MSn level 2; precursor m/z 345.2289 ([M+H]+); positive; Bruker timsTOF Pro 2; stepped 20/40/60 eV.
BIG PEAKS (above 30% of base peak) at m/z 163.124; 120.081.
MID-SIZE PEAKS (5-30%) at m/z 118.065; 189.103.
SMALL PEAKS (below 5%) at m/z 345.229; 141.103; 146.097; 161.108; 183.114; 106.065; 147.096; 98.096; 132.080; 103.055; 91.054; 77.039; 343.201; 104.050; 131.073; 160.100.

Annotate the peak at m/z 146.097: C10H12N+
Neutral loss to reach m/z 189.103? C8H16N2O
Predicted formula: C19H28N4O2
Q: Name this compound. N-[(1-acetylpiperidin-4-yl)methyl]-4-phenylpiperazine-1-carboxamide
Structure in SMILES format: CC(=O)N1CCC(CNC(=O)N2CCN(c3ccccc3)CC2)CC1
